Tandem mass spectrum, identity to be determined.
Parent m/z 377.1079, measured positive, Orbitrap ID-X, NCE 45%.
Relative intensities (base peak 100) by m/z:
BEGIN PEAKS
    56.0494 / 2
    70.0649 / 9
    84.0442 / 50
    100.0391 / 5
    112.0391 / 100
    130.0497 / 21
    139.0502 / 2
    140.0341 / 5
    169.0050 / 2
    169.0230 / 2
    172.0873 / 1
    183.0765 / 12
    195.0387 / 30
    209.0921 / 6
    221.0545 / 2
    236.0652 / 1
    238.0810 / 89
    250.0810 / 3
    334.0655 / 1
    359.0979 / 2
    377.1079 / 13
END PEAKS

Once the [M+H]+ adduct is accounted for, M = 377.1079 - 1.0073 = 376.1006 Da.
Of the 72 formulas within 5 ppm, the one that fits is C17H17FN4O3S (+0.2 ppm, RDBE 11).
Diagnostic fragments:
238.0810 C11H13FN3S+, loss of C6H5NO3
209.0921 C10H13N2O3+, loss of C7H5FN2S
195.0387 C9H8FN2S+, loss of C8H10N2O3
183.0765 C8H11N2O3+, loss of C9H7FN2S
112.0391 C5H6NO2+, loss of C12H12FN3OS
84.0442 C4H6NO+, loss of C13H12FN3O2S
70.0649 C4H8N+, loss of C13H10FN3O3S; pyrrolinium (proline/pyrrolidine immonium)
This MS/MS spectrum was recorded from O=C(CN1C(=O)CCC1=O)N1CCN(c2nc3c(F)cccc3s2)CC1, which has the formula C17H17FN4O3S.
